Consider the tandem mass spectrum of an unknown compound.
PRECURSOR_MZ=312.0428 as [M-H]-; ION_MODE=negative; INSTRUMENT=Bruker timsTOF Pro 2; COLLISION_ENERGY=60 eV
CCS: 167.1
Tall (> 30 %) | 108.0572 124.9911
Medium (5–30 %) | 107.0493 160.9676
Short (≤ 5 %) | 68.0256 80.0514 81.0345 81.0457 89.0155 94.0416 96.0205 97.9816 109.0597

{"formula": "C12H13Cl2N5O", "groups": "pyridine; aryl chloride", "smiles": "Clc1cnc(NCC2CCC(c3ncn[nH]3)O2)c(Cl)c1"}
